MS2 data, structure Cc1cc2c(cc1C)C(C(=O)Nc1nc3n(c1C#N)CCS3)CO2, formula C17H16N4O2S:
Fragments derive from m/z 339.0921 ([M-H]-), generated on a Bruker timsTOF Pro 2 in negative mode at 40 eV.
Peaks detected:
big peaks, 30-100%: m/z 161.0603
mid-size peaks, 5-30%: m/z 136.9921, 147.0819, 163.9797
Collision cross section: 188.5
